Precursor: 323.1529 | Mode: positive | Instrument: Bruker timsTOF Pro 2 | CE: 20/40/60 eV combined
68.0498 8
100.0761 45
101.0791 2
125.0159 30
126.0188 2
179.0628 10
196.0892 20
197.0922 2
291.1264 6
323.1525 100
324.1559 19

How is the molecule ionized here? [M+H]+
exact_mass_neutral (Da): 322.1448
Formula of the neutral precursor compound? C17H23ClN2O2
Formula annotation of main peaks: 196.0892 C11H15ClN+, 179.0628 C11H12Cl+, 125.0159 C7H6Cl+, 100.0761 C5H10NO+, 68.0498 C4H6N+
If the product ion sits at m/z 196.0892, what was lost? C6H9NO2
What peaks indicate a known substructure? 125.0159 = chlorobenzyl
What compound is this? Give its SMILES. COC1CNC(C(=O)NCC2(c3ccccc3Cl)CCC2)C1
Exam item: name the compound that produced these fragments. (2R,4S)-N-{[1-(2-chlorophenyl)cyclobutyl]methyl}-4-methoxypyrrolidine-2-carboxamide
